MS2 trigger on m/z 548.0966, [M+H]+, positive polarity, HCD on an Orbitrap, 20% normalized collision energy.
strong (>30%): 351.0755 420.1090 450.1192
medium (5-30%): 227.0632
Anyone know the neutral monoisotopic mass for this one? 547.0891. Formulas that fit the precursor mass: C23H20F2N5O5PS (+0.4 ppm), C27H19ClFN5O3S (+2.2 ppm), C24H22NO12P (+2.5 ppm), C21H19Cl2F4N7O2 (-3.7 ppm), C17H19F2N9O6S2 (+4.7 ppm); 331 CHNOPSFCl formulas within 5 ppm. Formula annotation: C23H20F2N5O5PS. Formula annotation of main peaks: 450.1192 C23H18F2N5OS+, 420.1090 C22H16F2N5S+. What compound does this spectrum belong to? Fosravuconazole. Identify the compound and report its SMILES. CC(c1nc(-c2ccc(C#N)cc2)cs1)C(Cn1cncn1)(OCOP(=O)(O)O)c1ccc(F)cc1F.
